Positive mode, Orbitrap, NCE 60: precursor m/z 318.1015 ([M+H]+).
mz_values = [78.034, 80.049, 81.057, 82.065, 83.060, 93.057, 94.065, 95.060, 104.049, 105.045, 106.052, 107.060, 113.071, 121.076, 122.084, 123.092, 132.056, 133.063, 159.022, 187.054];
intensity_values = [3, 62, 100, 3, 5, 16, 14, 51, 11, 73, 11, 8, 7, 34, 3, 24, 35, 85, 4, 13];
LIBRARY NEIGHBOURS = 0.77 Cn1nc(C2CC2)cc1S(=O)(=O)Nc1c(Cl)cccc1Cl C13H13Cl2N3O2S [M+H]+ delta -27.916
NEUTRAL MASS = 317.0946
FORMULA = C14H15N5O2S
SMILES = Cn1nc(C2CC2)cc1S(=O)(=O)Nc1cccc2[nH]ncc12
